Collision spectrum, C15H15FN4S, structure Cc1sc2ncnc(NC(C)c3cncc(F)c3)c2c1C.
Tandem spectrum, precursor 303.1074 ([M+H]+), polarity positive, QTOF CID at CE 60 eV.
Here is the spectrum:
Large | 163.033
Medium | 96.025, 119.062, 120.069, 124.057, 136.022, 148.010, 180.060
CCS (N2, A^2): 171.9
